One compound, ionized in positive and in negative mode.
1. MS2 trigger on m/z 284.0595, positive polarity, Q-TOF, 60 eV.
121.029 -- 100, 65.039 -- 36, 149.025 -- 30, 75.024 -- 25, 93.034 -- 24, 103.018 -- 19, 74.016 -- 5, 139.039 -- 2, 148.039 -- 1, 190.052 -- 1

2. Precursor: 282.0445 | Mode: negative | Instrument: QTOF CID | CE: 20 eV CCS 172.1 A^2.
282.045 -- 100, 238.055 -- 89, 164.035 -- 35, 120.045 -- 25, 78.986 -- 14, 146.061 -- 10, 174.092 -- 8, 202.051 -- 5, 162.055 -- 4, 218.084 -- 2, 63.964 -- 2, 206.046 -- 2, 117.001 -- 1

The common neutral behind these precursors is 283.0522 from 284.0595 as [M+H]+; 283.0518 from 282.0445 as [M-H]-.
{"formula": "C12H13NO5S", "fragments": "from the [M-H]- precursor, 238.055 C11H12NO3S-, 164.035 C8H6NO3-, 146.061 C9H8NO-, 120.045 C7H6NO-, 78.986 CH3O2S-", "smiles": "O=C(O)c1cccc(C(=O)NC2CCS(=O)(=O)C2)c1"}
